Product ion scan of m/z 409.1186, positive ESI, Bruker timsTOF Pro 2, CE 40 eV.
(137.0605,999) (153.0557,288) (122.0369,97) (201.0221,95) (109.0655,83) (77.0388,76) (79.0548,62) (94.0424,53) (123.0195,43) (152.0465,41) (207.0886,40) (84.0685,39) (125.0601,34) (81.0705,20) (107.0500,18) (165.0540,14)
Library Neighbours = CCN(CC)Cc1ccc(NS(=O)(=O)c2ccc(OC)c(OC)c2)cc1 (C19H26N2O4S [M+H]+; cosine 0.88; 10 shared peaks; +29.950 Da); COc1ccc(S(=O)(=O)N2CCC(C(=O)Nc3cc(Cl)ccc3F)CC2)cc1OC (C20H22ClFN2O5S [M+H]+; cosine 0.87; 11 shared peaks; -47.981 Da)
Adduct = [M+H]+
Formula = C17H20N4O6S
Diagnostic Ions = 77.0388 = phenyl
Rdbe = 10
Groups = amide; methoxy; sulfonamide; benzene ring; piperazine
Smiles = COc1ccc(S(=O)(=O)N2CCN(C(=O)c3ccc(=O)[nH]n3)CC2)cc1OC
